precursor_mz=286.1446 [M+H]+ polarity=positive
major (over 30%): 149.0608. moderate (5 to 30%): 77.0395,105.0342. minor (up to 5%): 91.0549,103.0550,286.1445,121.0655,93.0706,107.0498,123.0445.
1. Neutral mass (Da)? 285.1365
2. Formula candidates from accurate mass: C9H21ClFN5O2 (+1.9 ppm), C17H19NO3 (+2.9 ppm), C9H23N3O5S (+5.2 ppm), C8H24N5O2PS (-5.3 ppm), C14H23NO3S (-8.9 ppm); 24 CHNOPSFCl formulas within 10 ppm
3. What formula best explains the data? C17H19NO3
4. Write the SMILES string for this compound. OCc1cccc(CNCc2cccc3c2OCCO3)c1
5. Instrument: Bruker timsTOF Pro 2
6. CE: stepped 20/40/60 eV
7. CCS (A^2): 167.5
